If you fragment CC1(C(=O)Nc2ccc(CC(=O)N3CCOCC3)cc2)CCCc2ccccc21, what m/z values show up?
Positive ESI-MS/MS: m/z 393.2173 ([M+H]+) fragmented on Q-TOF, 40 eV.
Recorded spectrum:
>30%	145.102 [C11H13+]
5-30%	88.077 [C4H10NO+], 106.066 [C7H8N+], 278.154 [C19H20NO+], 306.150 [C20H20NO2+]
<5%	91.055 [C7H7+], 117.070 [C9H9+], 393.217 [C24H29N2O3+]
CCS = 209.6
